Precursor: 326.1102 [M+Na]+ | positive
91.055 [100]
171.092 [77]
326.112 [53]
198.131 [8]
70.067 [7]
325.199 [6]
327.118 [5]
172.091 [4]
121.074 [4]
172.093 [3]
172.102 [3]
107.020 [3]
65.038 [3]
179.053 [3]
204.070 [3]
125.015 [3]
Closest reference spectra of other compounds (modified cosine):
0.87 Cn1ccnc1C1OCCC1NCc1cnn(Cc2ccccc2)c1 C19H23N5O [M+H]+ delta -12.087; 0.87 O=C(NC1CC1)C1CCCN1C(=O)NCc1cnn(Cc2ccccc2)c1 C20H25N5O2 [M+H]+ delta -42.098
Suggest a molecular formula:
C15H17N3O4
SMILES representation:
COc1cccc(C2CC(O)CN2C(=O)c2noc(C)n2)c1
So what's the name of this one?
5-(3-methoxyphenyl)-1-(5-methyl-1,2,4-oxadiazole-3-carbonyl)pyrrolidin-3-ol
Instrument:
Bruker timsTOF Pro 2
CE:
stepped 20/40/60 eV
CCS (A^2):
180.9
